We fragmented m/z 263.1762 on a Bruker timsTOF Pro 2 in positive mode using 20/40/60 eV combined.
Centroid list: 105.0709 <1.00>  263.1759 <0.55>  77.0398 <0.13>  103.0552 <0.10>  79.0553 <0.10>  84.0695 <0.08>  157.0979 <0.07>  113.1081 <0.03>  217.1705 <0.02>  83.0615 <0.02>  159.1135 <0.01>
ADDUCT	[M+H]+
FORMULA	C15H22N2O2
GROUPS	carboxylic acid; tertiary amine; benzene ring; piperazine
SMILES	c1ccc(CN2CCN(C(C)C(=O)O)CC2)c(C)c1
NAME	2-{4-[(2-methylphenyl)methyl]piperazin-1-yl}propanoic acid
